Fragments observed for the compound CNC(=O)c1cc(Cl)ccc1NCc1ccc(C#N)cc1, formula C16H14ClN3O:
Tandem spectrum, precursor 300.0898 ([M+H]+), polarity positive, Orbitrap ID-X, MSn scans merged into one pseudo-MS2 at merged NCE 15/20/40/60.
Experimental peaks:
strong (>30%): 269.0478 [C15H10ClN2O+] 116.0495 [C8H6N+] 166.0055 [C8H5ClNO+]
medium (5-30%): 140.0262 [C7H7ClN+] 300.0902 [C16H15ClN3O+] 243.0685 [C14H12ClN2+] 89.0386 [C7H5+] 130.0288 [C8H4NO+]
